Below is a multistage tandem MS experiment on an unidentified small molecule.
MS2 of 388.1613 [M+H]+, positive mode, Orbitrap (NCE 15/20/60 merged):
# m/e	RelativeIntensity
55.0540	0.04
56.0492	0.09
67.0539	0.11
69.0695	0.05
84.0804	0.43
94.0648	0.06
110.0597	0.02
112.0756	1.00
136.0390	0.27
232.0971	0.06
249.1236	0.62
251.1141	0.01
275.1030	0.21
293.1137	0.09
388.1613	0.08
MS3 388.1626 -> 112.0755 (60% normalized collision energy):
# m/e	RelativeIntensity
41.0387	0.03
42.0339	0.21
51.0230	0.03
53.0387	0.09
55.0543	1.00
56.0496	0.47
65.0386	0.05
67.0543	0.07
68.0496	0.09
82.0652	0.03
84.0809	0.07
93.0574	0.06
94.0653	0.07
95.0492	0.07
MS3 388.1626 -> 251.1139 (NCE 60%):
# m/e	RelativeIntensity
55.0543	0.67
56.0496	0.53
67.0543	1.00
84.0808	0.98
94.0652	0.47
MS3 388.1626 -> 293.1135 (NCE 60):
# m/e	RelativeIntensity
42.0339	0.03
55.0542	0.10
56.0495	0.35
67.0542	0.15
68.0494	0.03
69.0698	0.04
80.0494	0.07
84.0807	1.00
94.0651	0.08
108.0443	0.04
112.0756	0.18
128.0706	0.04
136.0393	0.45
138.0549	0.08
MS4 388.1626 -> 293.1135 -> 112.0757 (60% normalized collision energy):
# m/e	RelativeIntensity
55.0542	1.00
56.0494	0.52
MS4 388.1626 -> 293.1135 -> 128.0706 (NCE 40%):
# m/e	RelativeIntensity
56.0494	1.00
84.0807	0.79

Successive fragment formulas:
C18H22N5O5+ -(C12H12N4O4)-> C6H10NO+
C18H22N5O5+ -(C7H7NO2)-> C11H15N4O3+
1. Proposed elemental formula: C18H21N5O5
2. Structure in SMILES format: Cc1noc(CNC(=O)N2CCC(C(=O)Nc3ccc4c(c3)OCO4)CC2)n1
